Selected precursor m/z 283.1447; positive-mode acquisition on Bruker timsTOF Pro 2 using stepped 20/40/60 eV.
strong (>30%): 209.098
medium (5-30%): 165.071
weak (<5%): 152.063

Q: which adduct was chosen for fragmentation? [M+H]+
So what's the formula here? C17H18N2O2
Tentative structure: CNC(=O)NCc1ccc(-c2ccc3c(c2)CCO3)cc1
